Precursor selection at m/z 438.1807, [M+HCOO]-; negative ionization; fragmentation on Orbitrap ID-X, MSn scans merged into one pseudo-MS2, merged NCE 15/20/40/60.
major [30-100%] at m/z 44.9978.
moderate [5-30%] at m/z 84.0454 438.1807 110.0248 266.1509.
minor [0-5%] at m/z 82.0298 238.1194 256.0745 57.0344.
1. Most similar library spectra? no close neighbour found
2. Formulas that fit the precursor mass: C19H20FN9 (-0.2 ppm), C17H29ClFN3O4 (-1.4 ppm), C20H28ClN3O3 (+1.5 ppm); 41 CHNOPSFCl formulas within 5 ppm
3. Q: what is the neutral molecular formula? C20H28ClN3O3
4. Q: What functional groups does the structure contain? amide; alcohol; urea; benzene ring; piperidine; pyrrolidine; aryl chloride
5. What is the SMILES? C1CN(C(C)=O)CCC1CNC(=O)N1CCC(O)(Cc2cccc(Cl)c2)C1
